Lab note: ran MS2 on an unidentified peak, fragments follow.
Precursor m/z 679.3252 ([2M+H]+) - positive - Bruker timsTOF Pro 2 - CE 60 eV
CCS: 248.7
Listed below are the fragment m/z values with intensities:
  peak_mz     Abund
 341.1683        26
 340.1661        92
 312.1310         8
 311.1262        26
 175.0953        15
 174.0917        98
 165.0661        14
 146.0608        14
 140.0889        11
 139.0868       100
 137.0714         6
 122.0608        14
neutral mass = 339.1583
precursor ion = C38H43N6O6+
fragments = 340.1661 C19H22N3O3+; 174.0917 C11H12NO+; 139.0868 C7H11N2O+
formula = C19H21N3O3
rdbe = 11
groups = amide, methoxy, benzene ring, pyridine, indole
smiles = c1ccc(OCC)c2c(CC(=O)NCc3ccncc3OC)c[nH]c12
name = 2-(4-ethoxy-1H-indol-3-yl)-N-[(3-methoxypyridin-4-yl)methyl]acetamide
